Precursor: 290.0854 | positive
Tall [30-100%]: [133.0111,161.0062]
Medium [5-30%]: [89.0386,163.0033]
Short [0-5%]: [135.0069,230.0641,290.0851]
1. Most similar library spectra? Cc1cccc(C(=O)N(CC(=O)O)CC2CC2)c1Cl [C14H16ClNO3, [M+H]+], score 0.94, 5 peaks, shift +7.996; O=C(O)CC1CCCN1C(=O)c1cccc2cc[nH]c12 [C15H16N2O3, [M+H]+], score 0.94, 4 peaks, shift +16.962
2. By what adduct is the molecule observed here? [M+H]+
3. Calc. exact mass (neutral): 289.0773
4. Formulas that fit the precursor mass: C15H15NO3S (+3.0 ppm), C13H12FN5S (-5.6 ppm), C10H15F4NO2S (+7.5 ppm); 37 CHNOPSFCl formulas within 10 ppm
5. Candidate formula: C15H15NO3S
6. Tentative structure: COC(=O)C1CCCN1C(=O)c1ccc2sccc2c1
7. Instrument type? Bruker timsTOF Pro 2
8. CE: 20/40/60 eV combined
9. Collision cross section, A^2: 164.3
